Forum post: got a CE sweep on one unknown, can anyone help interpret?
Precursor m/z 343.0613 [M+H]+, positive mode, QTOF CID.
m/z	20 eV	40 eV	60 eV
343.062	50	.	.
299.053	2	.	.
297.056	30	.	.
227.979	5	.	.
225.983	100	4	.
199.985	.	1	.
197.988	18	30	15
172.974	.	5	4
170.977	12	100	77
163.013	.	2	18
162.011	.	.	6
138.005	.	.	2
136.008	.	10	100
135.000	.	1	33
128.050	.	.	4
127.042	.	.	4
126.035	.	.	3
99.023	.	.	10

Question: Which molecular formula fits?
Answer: C15H16Cl2N2O3
Question: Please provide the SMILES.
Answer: CCCN(CC(=O)O)Cc1coc(-c2cc(Cl)cc(Cl)c2)n1
